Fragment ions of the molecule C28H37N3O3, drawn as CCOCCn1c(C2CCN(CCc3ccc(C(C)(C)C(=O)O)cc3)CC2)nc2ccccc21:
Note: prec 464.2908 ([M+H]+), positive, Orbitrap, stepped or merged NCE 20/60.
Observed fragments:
strong (above 30% of base peak): 145.1012, 191.1070, 272.1654, 464.2908. medium (5-30%): 96.0806, 133.0760, 185.1077, 257.1655.
